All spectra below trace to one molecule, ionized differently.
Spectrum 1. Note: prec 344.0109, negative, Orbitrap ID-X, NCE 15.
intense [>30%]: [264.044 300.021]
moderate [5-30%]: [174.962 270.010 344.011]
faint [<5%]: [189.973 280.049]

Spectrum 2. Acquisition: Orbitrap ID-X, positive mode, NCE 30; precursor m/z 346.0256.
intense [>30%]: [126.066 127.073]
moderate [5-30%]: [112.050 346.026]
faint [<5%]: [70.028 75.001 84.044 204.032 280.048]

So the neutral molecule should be 345.0182 from 344.0109 as [M-H]-, 345.0183 from 346.0256 as [M+H]+.
1. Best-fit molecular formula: C12H12ClN3O5S
2. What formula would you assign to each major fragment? from the [M-H]- precursor, 300.021 C11H11ClN3O3S-, 270.010 C10H9ClN3O2S-, 264.044 C11H10N3O3S-, 174.962 C6H4ClO2S-
3. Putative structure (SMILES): COc1cc(NS(=O)(=O)c2ccc(C(=O)O)c(Cl)c2)nn1C
